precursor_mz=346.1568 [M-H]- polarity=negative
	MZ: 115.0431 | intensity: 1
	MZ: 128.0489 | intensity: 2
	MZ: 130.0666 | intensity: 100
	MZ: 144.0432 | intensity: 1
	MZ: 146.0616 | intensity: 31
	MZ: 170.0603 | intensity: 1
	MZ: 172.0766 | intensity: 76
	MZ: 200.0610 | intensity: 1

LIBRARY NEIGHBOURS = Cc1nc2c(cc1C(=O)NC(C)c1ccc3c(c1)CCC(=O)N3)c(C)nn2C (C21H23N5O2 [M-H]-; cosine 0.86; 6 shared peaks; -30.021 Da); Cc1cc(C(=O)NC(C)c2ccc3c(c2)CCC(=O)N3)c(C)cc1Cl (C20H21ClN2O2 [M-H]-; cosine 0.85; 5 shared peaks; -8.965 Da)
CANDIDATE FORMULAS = C21H21N3O2 (+2.0 ppm), C19H26NO3P (-2.7 ppm), C19H20F3N3 (+9.1 ppm); 52 CHNOPSFCl formulas within 10 ppm
FORMULA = C21H21N3O2
FRAGMENTS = 172.0766 C11H10NO-, 146.0616 C9H8NO-, 130.0666 C9H8N-
RDBE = 13
SMILES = C(C)(NC(=O)c1cc2ccccc2n1C)c1ccc2c(c1)CCC(=O)N2
INSTRUMENT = Bruker timsTOF Pro 2
COLLISION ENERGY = 40 eV
CCS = 195.1
